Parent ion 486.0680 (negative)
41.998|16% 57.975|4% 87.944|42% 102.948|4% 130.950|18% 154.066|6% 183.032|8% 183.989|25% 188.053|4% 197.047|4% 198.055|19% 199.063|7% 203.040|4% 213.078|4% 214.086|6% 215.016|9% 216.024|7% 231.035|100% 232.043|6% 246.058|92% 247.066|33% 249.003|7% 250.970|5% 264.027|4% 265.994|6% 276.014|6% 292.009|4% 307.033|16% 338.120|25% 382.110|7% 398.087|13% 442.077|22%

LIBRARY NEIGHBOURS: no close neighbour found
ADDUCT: [M-H]-
FORMULA: C23H21NO7S2
NEUTRAL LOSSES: CO2 (carbon dioxide) to 442.077
DIAGNOSTIC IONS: 41.998 = cyanate
RDBE: 14
SMILES: COc1cc(C2c3sc(=O)[nH]c3SCC2(CC(=O)O)C(=O)O)ccc1OCc1ccccc1
INSTRUMENT: Orbitrap ID-X, MSn scans merged into one pseudo-MS2
COLLISION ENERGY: merged NCE 15/20/40/60
